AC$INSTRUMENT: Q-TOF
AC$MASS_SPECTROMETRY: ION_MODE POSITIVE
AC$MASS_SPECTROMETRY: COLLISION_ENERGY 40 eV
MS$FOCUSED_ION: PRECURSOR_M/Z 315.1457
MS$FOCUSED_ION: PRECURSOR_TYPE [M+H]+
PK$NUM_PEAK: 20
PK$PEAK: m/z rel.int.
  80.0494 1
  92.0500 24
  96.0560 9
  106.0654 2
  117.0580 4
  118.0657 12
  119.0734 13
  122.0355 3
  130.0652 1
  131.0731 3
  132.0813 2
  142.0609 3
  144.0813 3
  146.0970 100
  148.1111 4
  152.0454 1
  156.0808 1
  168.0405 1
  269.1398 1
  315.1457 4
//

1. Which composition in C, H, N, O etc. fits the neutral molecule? C16H18N4O3
2. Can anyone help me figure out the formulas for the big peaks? 148.1111 C10H14N+, 146.0970 C10H12N+, 144.0813 C10H10N+, 119.0734 C8H9N+, 118.0657 C8H8N+, 117.0580 C8H7N+, 96.0560 C4H6N3+, 92.0500 C6H6N+
3. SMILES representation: O=C(O)Cn1ccc(NC(=O)C2(c3cccnc3)CCCC2)n1
